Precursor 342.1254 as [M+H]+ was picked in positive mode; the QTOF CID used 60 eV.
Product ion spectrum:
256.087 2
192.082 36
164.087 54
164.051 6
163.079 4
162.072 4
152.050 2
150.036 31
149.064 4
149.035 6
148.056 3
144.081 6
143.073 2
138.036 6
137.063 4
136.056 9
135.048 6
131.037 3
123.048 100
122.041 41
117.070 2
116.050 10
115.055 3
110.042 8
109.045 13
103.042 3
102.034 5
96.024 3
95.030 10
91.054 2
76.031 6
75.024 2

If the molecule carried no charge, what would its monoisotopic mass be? 341.1176. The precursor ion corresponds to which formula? C18H17FN3O3+. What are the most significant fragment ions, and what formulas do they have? 192.082 C11H11FNO+, 164.087 C10H11FN+, 150.036 C8H5FNO+, 123.048 C7H6FN+, 122.041 C7H5FN+. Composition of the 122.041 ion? C7H5FN+. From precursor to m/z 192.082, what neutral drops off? C7H6N2O2. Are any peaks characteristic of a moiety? 109.045 = fluorobenzyl. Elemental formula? C18H16FN3O3. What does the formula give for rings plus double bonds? 12. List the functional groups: amide; aniline nitrogen; benzene ring; pyrrolidine; aryl fluoride. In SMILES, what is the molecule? o1c(=O)[nH]c2cc(NC(=O)c3ccc(N4CCCC4)c(F)c3)ccc12.
